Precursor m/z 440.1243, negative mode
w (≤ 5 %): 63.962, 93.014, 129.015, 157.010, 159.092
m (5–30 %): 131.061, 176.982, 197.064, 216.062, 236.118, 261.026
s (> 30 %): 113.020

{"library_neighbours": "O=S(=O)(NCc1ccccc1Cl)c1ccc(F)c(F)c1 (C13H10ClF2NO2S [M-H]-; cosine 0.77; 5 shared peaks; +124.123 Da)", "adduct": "[M-H]-", "candidate_formulas": "C23H21F2N3O2S (-1.5 ppm), C16H21F2N9S2 (-3.1 ppm), C17H27Cl2F2N5S (-3.7 ppm), C15H28ClF3NO6P (+4.7 ppm); 131 CHNOPSFCl formulas within 5 ppm", "formula": "C23H21F2N3O2S", "precursor_ion": "C23H20F2N3O2S-", "fragments": "236.118 C15H14N3-, 113.020 C6H3F2-, 93.014 C6H2F-, 63.962 O2S-", "groups": "aniline nitrogen, sulfonamide, benzene ring, imidazole, aryl fluoride", "smiles": "CCn1c(CCc2ccccc2NS(=O)(=O)c2cc(F)ccc2F)nc2ccccc21", "name": "N-{2-[2-(1-ETHYL-1H-1,3-BENZODIAZOL-2-YL)ETHYL]PHENYL}-2,5-DIFLUOROBENZENE-1-SULFONAMIDE", "instrument": "Orbitrap ID-X", "collision_energy": "NCE 60"}
